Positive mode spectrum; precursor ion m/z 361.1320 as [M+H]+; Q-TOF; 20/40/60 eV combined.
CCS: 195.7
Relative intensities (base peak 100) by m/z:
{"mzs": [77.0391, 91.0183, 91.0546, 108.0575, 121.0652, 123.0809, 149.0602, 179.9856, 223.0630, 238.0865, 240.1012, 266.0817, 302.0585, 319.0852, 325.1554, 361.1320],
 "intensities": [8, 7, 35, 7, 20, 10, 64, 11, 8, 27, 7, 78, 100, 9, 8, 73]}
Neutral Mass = 360.1241
Precursor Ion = C19H22ClN2O3+
Fragments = 302.0585 C16H13ClNO3+, 266.0817 C16H12NO3+, 238.0865 C15H12NO2+, 149.0602 C9H9O2+, 91.0546 C7H7+
Diagnostic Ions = 77.0391 = phenyl
Formula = C19H21ClN2O3
Rdbe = 10
Groups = amide; methoxy; benzene ring; aryl chloride
Smiles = COc1cc(C(=O)Nc2cc(C(=O)NC(C)C)ccc2Cl)ccc1C
